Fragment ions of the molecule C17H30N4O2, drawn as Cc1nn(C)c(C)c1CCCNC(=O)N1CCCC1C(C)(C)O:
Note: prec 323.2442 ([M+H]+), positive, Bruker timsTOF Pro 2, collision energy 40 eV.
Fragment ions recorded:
strong (>30%): 112.113 [C7H14N+]
medium (5-30%): 84.082 [C5H10N+] 95.087 [C7H11+] 96.083 [C6H10N+] 97.089 [C6H11N+] 110.098 [C7H12N+] 123.093 [C7H11N2+] 138.092 [C8H12NO+] 151.124 [C9H15N2+] 194.130 [C10H16N3O+]
weak (<5%): 168.150 [C9H18N3+]
